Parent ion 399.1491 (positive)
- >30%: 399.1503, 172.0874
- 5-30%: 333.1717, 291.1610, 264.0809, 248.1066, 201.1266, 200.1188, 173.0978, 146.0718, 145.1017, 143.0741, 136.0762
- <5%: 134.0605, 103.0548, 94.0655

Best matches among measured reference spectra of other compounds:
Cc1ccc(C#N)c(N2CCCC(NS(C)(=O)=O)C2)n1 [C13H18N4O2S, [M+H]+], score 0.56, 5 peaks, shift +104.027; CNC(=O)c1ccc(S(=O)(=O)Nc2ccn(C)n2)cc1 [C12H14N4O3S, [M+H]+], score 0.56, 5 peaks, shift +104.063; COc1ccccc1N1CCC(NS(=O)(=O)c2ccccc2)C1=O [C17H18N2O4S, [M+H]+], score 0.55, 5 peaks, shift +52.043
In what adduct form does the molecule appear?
[M+H]+
Enter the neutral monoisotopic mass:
398.1413
What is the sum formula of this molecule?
C20H22N4O3S
Write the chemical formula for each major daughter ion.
200.1188 C12H14N3+; 172.0874 C10H10N3+; 136.0762 C8H10NO+; 134.0605 C8H8NO+; 94.0655 C6H8N+
Functional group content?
amide; sulfonamide; benzene ring; pyrazole
Give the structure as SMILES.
CCCc1ccc(-c2cc(NS(=O)(=O)c3ccc(NC(C)=O)cc3)[nH]n2)cc1
Which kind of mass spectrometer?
Bruker timsTOF Pro 2
Which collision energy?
20/40/60 eV combined
Collision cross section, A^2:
209.0
